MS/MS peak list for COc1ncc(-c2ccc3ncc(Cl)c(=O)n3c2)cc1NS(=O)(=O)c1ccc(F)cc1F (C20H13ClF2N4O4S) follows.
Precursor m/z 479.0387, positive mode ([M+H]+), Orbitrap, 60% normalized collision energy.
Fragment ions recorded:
msms <- data.frame(x = c(273.054, 301.049, 256.027, 271.039, 272.046, 209.082, 228.033, 246.043, 238.085, 237.077, 257.035, 245.059, 229.040, 259.038, 274.062, 302.057, 239.093, 203.037, 243.043, 287.033),
  intensity = c(100, 64, 26, 19, 18, 14, 14, 12, 12, 10, 10, 9, 8, 8, 8, 7, 7, 6, 5, 5))
